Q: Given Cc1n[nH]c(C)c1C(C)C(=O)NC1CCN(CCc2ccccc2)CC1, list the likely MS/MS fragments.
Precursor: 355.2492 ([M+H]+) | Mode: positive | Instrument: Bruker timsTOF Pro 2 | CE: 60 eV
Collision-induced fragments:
{77.0401, 11} = C6H5+
{79.0554, 13} = C6H7+
{82.0661, 4} = C5H8N+
{103.0550, 13} = C8H7+
{105.0708, 100} = C8H9+
{123.0923, 93} = C7H11N2+
{188.1444, 7} = C13H18N+
CCS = 189.5
